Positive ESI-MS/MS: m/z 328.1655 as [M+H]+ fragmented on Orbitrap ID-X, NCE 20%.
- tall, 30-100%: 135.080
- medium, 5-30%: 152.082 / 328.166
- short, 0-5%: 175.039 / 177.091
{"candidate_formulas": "C18H21N3O3 (-0.2 ppm), C10H25N5O5S (+1.8 ppm), C12H27Cl2N5O (-3.2 ppm); 17 CHNOPSFCl formulas within 5 ppm", "formula": "C18H21N3O3", "smiles": "CCCc1nc(-c2noc(CC(C)c3ccccc3OC)n2)co1"}
